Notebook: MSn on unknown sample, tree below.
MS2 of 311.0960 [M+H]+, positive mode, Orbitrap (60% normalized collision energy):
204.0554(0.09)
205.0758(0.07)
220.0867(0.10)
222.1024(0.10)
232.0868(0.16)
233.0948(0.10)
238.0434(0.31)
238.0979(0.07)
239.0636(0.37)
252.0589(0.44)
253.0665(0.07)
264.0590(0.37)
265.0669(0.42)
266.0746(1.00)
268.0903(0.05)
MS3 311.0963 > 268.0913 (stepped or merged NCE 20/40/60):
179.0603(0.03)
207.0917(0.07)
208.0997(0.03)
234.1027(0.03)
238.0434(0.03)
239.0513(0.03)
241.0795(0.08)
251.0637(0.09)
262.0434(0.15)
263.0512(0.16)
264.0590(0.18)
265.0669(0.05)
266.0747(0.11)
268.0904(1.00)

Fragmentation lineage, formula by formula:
C16H15N4OS+ -(CHNO)-> C15H14N3S+
- Deduce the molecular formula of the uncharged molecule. C16H14N4OS
- Best-matching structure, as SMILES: N#Cc1c(SCC(N)=O)nc2c(c1-c1cccnc1)CCC2
